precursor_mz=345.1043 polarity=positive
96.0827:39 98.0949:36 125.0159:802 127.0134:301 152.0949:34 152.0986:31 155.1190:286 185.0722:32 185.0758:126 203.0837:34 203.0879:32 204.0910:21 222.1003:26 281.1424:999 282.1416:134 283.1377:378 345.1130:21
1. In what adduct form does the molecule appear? [M+H]+
2. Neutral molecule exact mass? 344.0961
3. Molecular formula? C15H21ClN2O3S
4. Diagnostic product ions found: 125.0159 = chlorobenzyl
5. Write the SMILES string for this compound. CC(=O)NCC1CCN(S(=O)(=O)Cc2ccccc2Cl)CC1
6. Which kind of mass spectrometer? Bruker timsTOF Pro 2
7. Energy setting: 20 eV
8. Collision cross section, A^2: 171.3
